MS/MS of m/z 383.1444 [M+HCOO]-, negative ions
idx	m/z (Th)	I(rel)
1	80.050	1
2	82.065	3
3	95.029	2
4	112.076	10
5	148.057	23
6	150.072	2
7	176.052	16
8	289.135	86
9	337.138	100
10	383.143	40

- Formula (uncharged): C17H23FN2O2S
- Neutral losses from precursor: CH2O2 (formic acid from the adduct) to 337.138
- Functional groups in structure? urea, thioether, benzene ring, aryl fluoride
- Structure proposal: CSC1(CNC(=O)NC2CCc3ccc(F)cc32)CCOCC1
- Known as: 3-(6-fluoro-2,3-dihydro-1H-inden-1-yl)-1-{[4-(methylsulfanyl)oxan-4-yl]methyl}urea
- Instrument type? Bruker timsTOF Pro 2
- Energy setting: 20/40/60 eV combined
- CCS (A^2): 191.9
